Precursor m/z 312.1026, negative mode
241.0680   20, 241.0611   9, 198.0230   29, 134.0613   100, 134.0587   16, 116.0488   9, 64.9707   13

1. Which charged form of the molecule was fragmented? [M-H]-
2. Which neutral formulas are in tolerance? C13H19N3O4S (+0.8 ppm), C13H17ClFN5O (-2.2 ppm), C11H24NO5PS (-4.5 ppm), C18H16FNO3 (-4.9 ppm), C10H18ClF2N5O2 (-5.9 ppm); 47 CHNOPSFCl formulas within 10 ppm
3. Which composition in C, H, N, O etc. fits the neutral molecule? C13H19N3O4S
4. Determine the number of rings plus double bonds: 6
5. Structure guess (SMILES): NC(=O)c1cc(S(=O)(=O)N(CC)CC(=O)NC)ccc1C
6. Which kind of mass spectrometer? Bruker timsTOF Pro 2
7. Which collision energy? 40 eV
8. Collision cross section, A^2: 165.8
